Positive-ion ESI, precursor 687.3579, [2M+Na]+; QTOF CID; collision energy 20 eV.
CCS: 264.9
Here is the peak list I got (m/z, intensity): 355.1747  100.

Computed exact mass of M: 332.1848. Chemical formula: C17H24N4O3. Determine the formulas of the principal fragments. 355.1747 C17H24N4NaO3+.
